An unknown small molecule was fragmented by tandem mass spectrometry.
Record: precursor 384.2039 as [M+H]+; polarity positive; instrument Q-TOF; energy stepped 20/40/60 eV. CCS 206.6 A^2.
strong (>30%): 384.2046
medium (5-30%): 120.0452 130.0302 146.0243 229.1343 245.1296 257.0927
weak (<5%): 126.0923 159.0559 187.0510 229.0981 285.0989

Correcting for [M+H]+, the parent compound comes out at 384.2039 - 1.0073 = 383.1966 Da.
Got 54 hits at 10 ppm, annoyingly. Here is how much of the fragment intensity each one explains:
C20H25N5O3 +2.3 ppm, 100%
C15H26ClN9O +4.5 ppm, 100%
C14H26N9O2P +5.0 ppm, 100%
C15H23F2N9O -7.1 ppm, 87%
Tie-break: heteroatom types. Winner C20H25N5O3 (+2.3 ppm, RDBE 11); runner-up C15H26ClN9O needs more element kinds.
Diagnostic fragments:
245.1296 C14H17N2O2+, loss of C6H9N3O
229.1343 C14H17N2O+, loss of C6H9N3O2
229.0981 C13H13N2O2+, loss of C7H13N3O
187.0510 C10H7N2O2+, loss of C10H19N3O
146.0243 C8H4NO2+, loss of C12H22N4O
130.0302 C8H4NO+, loss of C12H22N4O2
120.0452 C7H6NO+, loss of C13H20N4O2
Substructures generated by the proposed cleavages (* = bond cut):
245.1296 *C(=O)Nc1ccc(C(=O)N2CCCCCC2)cc1
146.0243 *C(=O)Nc1ccc(C(*)=O)cc1
Identified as c1(C(=O)N2CCCCCC2)ccc(NC(=O)c2cn(C3CCOC3)nn2)cc1 (molecular formula C20H25N5O3).
WARNING: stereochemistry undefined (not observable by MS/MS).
